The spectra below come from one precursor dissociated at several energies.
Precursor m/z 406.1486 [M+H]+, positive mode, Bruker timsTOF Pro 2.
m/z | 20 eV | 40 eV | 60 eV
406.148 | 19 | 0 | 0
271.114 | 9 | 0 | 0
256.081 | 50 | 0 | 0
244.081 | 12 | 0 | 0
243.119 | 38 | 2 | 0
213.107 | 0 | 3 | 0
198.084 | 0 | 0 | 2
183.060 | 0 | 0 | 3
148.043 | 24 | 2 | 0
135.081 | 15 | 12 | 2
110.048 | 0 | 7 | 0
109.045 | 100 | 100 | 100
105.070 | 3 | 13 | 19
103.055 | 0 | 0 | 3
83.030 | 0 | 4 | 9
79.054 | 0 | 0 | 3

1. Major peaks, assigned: 256.081 C12H15FNO2S+; 244.081 C11H15FNO2S+; 148.043 C5H10NO2S+; 135.081 C9H11O+; 109.045 C7H6F+; 105.070 C8H9+
2. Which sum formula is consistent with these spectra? C21H24FNO4S
3. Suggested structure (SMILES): Cc1cccc(OCC(=O)N(Cc2ccccc2F)C2CCS(=O)(=O)C2)c1C
